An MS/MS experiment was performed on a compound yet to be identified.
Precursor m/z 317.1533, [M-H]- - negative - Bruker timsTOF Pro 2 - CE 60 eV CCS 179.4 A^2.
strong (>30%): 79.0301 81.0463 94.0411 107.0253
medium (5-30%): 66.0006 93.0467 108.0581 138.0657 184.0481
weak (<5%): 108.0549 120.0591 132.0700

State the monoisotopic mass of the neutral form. 318.1604. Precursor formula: C15H18FN6O-. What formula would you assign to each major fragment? 138.0657 C6H8N3O-; 107.0253 C5H3N2O-; 94.0411 C4H4N3-; 81.0463 C4H5N2-; 79.0301 C4H3N2-. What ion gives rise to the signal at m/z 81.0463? C4H5N2-. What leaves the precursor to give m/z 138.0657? C9H10FN3. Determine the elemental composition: C15H19FN6O. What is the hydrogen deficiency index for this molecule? 9. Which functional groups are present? amide; aniline nitrogen; pyrrolidine; pyrazole. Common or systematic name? N-{[(2S,4S)-4-fluoro-1-(pyridazin-3-yl)pyrrolidin-2-yl]methyl}-N-methyl-2-(1H-pyrazol-5-yl)acetamide. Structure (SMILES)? CN(CC1CC(F)CN1c1cccnn1)C(=O)Cc1ccn[nH]1.
